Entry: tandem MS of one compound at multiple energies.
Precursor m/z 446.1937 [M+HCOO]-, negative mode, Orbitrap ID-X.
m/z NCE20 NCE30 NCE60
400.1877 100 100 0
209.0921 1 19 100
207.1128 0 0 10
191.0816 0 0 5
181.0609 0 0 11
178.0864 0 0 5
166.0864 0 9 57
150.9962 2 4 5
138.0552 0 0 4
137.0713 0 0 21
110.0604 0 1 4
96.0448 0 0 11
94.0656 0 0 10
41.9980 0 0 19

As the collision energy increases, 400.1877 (C21H26N3O5-) gives way to 209.0921 (C10H13N2O3-) as the dominant ion.
fragments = 400.1877 C21H26N3O5-, 209.0921 C10H13N2O3-, 181.0609 C8H9N2O3-, 166.0864 C9H12NO2-, 137.0713 C7H9N2O-, 96.0448 C5H6NO-, 41.9980 CNO-
formula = C21H27N3O5
smiles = CCOC(=O)c1c(C)[nH]c(C(=O)N2CCCC(C(=O)NCc3ccco3)C2)c1C
name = ETHYL 5-(3-{[(FURAN-2-YL)METHYL]CARBAMOYL}PIPERIDINE-1-CARBONYL)-2,4-DIMETHYL-1H-PYRROLE-3-CARBOXYLATE
